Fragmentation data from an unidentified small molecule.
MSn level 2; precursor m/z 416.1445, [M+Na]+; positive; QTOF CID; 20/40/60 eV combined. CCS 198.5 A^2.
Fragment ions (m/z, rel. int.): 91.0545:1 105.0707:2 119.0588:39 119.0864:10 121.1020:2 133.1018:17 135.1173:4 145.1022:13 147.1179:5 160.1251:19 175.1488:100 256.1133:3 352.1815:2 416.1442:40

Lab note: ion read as [M+Na]+, so M = 416.1445 - 22.9892 = 393.1553 Da.
Elemental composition C19H27N3O2S2 (+2.1 ppm, RDBE 8), picked from 113 formulas within 10 ppm.
Going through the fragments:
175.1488 C13H19+, loss of C6H8N3NaO2S2
160.1251 C12H16+, loss of C7H11N3NaO2S2
147.1179 C11H15+, loss of C8H12N3NaO2S2
145.1022 C11H13+, loss of C8H14N3NaO2S2
119.0864 C9H11+, loss of C10H16N3NaO2S2
Proposed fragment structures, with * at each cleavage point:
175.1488 *Cc1c(C)cc(C(C)(C)C)cc1C
160.1251 *c1c(C)cc(C(C)(C)C)cc1C
119.0864 *Cc1c(C)cc(*)cc1C
We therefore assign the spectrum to Cc1cc(C(C)(C)C)cc(C)c1CS(=O)(=O)c1nnc(N2CCCC2)s1, a compound of formula C19H27N3O2S2.
